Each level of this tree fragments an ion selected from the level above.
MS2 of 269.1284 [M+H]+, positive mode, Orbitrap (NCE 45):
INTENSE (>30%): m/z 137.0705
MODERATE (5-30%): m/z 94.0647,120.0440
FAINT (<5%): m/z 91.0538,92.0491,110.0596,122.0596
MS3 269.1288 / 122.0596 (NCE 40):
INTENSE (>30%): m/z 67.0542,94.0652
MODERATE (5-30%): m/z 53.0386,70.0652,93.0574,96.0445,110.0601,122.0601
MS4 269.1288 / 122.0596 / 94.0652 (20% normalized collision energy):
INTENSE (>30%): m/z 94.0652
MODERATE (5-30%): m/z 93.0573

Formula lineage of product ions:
C16H17N2O2+, minus C9H9NO gives C7H8NO+, minus CO gives C6H8N+
1. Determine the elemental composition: C16H16N2O2
2. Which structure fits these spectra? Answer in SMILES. Cc1ccc(C(=O)NC2c3ccccc3CC2O)cn1
